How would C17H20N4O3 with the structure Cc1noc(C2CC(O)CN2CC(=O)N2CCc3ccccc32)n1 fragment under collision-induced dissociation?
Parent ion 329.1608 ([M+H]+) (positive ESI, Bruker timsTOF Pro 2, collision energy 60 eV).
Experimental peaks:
80.0495 <1.000> [C5H6N+]  132.0814 <0.561> [C9H10N+]  117.0575 <0.155> [C8H7N+]  118.0647 <0.084> [C8H8N+]  100.0760 <0.067> [C5H10NO+]  69.0448 <0.062> [C3H5N2+]  105.0700 <0.058> [C8H9+]  98.0602 <0.048> [C5H8NO+]  78.0337 <0.045> [C5H4N+]  115.0545 <0.043>  130.0655 <0.035> [C9H8N+]  120.0811 <0.035> [C8H10N+]  91.0542 <0.035> [C7H7+]
Collision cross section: 180.1
